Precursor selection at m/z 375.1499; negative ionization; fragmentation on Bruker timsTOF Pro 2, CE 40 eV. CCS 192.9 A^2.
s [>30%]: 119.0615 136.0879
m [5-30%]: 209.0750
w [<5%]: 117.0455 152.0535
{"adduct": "[M+HCOO]-", "neutral_mass": "330.1514", "formula": "C17H22N4OS", "rdbe": "9", "smiles": "CSc1ccccc1C(C)NC(=O)NC1CCCc2cn[nH]c21"}
